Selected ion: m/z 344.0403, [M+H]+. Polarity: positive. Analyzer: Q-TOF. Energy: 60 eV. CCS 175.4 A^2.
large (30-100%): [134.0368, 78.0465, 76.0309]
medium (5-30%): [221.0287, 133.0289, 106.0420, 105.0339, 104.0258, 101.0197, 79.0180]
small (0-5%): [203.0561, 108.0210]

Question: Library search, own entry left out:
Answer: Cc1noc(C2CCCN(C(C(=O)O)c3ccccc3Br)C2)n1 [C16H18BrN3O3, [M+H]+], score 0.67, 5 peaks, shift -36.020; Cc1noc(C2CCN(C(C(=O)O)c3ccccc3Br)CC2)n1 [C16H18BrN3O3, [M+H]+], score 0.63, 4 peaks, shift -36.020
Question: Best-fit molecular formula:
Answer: C14H11F2NO5S
Question: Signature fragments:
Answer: 105.0339 = benzoyl
Question: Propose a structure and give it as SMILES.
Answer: COc1ccc(S(=O)(=O)Nc2ccc(F)c(F)c2)cc1C(=O)O
Question: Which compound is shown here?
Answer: 5-[(3,4-difluorophenyl)sulfamoyl]-2-methoxybenzoic acid
